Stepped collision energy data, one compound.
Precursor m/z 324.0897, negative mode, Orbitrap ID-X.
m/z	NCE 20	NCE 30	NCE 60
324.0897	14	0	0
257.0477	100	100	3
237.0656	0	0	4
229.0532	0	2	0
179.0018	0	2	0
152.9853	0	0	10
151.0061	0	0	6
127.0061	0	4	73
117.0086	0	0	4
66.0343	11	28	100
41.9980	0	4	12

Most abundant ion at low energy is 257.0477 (C14H10ClN2O-); at high energy it is 66.0343 (C4H4N-).
{"adduct": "[M-H]-", "formula": "C18H16ClN3O", "smiles": "n1cc(Cl)ccc1NC(=O)C(Cc1ccccc1)n1cccc1"}
